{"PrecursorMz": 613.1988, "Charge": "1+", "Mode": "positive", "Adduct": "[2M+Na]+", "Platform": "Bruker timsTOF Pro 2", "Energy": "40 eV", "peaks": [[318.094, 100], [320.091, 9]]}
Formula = C15H18FNO2S
